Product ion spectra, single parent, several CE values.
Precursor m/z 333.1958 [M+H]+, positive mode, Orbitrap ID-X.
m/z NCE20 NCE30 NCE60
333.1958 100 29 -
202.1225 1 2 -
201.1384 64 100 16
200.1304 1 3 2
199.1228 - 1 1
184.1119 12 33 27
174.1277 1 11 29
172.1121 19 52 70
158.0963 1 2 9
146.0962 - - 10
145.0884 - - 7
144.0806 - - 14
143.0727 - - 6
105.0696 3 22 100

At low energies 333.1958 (C22H25N2O+) dominates the spectrum; 105.0696 (C8H9+) does so at high energies.
fragments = 201.1384 C13H17N2+; 184.1119 C13H14N+; 174.1277 C12H16N+; 172.1121 C12H14N+; 144.0806 C10H10N+; 105.0696 C8H9+
formula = C22H24N2O
name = 1-(1-ETHYL-1,3,4,6-TETRAHYDRO-5H-AZEPINO[5,4,3-CD]INDOL-5-YL)-2-(2-METHYLPHENYL)-1-ETHANONE
smiles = c1(C)ccccc1CC(=O)N1CCc2cn(CC)c3cccc(c23)C1
